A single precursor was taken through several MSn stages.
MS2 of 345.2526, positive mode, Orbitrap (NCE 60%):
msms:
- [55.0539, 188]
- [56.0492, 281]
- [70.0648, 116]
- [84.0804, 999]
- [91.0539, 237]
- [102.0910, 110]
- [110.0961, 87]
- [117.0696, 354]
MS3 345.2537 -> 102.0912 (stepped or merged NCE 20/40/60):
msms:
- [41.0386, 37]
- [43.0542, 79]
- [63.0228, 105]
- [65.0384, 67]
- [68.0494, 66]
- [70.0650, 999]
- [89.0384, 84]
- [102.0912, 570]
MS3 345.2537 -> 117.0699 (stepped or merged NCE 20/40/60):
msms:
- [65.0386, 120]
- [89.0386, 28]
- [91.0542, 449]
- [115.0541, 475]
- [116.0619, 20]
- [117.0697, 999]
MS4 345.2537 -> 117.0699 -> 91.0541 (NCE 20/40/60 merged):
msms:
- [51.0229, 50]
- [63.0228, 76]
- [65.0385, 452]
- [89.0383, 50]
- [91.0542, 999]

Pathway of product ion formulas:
C21H33N2O2+ -(C16H21NO)-> C5H12NO+
C21H33N2O2+ -(C12H24N2O2)-> C9H9+ -(C2H2)-> C7H7+
{"adduct": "[M+H]+", "formula": "C21H32N2O2", "smiles": "O(C)C1CCN(C2CCN(C(=O)CCCCc3ccccc3)CC2)C1"}
